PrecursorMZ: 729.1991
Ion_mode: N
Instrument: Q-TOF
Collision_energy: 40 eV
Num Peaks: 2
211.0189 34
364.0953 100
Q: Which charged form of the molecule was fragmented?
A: [2M-H]-
Q: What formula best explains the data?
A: C14H18F3N3O3S
Q: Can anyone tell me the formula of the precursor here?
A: C28H35F6N6O6S2-
